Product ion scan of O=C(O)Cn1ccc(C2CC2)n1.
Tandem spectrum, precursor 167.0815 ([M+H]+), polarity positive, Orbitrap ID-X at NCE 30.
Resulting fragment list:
strong (>30%): 121.0761 [C7H9N2+]
medium (5-30%): 81.0447 [C4H5N2+] 94.0652 167.0817 [C8H11N2O2+]
